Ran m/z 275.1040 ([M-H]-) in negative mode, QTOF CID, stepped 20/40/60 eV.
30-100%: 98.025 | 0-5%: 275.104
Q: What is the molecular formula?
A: C14H16N2O4
Q: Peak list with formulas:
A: 98.025 C4H4NO2-
Q: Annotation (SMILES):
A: COc1cccc(NC(=O)CCN2C(=O)CCC2=O)c1
